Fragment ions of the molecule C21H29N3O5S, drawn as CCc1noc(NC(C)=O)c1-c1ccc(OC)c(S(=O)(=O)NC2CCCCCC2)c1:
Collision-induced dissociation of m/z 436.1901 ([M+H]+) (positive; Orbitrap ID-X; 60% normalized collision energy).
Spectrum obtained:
LARGE (>30%):
116.049, 144.044, 144.080, 162.055, 172.039, 172.076 [C11H10NO+], 200.070, 281.059 [C12H13N2O4S+]
